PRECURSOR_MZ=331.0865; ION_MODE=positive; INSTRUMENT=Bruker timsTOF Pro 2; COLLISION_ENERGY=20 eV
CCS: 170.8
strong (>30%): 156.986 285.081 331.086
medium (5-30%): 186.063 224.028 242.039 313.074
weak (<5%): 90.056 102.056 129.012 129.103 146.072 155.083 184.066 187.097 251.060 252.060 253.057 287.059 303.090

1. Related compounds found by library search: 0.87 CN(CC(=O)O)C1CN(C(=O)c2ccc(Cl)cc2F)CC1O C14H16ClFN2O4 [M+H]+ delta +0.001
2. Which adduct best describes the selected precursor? [M+H]+
3. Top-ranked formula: C14H16ClFN2O4
4. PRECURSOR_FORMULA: C14H17ClFN2O4+
5. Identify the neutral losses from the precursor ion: CH2O2 (formic acid (or H2O + CO)) to 285.081
6. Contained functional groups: carboxylic acid; amide; alcohol; tertiary amine; benzene ring; pyrrolidine; aryl fluoride
7. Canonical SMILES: CN(CC(=O)O)C1CN(C(=O)c2cccc(F)c2Cl)CC1O
